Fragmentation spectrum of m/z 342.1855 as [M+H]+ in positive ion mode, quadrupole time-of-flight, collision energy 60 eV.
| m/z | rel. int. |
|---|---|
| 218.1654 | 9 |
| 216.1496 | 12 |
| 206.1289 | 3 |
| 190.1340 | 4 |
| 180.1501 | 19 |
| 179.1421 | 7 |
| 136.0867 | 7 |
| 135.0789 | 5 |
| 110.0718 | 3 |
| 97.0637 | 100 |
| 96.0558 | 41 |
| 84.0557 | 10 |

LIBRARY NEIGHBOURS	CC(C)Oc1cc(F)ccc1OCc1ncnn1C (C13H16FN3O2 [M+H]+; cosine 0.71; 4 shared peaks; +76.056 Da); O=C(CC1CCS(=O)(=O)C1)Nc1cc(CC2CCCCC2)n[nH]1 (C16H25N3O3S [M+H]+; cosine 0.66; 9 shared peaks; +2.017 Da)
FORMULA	C16H27N3O3S
FRAGMENTS	216.1496 C13H18N3+, 180.1501 C10H18N3+, 96.0558 C4H6N3+
GROUPS	amide; sulfone; pyrazole
SMILES	CC(C)S(=O)(=O)C(C)C(=O)Nc1cc(CC2CCCCC2)n[nH]1
NAME	N-[3-(cyclohexylmethyl)-1H-pyrazol-5-yl]-2-(propane-2-sulfonyl)propanamide
